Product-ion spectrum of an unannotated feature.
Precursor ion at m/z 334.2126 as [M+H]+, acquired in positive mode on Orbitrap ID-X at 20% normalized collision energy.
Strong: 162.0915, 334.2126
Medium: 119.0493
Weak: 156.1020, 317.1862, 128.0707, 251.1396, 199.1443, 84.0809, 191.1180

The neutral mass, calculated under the [M+H]+ assumption, is 334.2126 - 1.0073 = 333.2053 Da.
Against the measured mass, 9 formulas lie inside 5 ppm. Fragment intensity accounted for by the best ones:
C18H27N3O3 +0.2 ppm, 100%
C15H28FN3O4 -3.2 ppm, 9%
C12H28N7O2P +3.3 ppm, 9%
C11H24FN9O2 +4.9 ppm, 9%
C18H27N3O3 explains the most fragment signal, so it is taken as the formula (+0.2 ppm, 7 rings plus double bonds).
Diagnostic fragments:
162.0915 C10H12NO+, loss of C8H16N2O2
156.1020 C8H14NO2+, loss of C10H14N2O
119.0493 C8H7O+, loss of C10H21N3O2
Structure: CCOC(=O)N1CCC(NCCNC(=O)c2ccccc2C)CC1 (C18H27N3O3).
